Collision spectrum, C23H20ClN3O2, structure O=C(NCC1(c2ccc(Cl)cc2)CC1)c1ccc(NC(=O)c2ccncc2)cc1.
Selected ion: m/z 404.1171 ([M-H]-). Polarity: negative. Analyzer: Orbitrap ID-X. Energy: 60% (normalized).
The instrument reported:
```text
41.9983;0.71 CNO-,
92.0504;0.64 C6H6N-,
118.0297;0.26 C7H4NO-,
122.0247;0.27,
161.0354;0.19 C8H5N2O2-,
173.0354;0.14 C9H5N2O2-,
178.0427;0.07 C10H9ClN-,
196.0638;1.00,
197.0717;0.09 C12H9N2O-,
210.0795;0.07,
240.0774;0.12 C13H10N3O2-,
252.0773;0.36 C14H10N3O2-
```
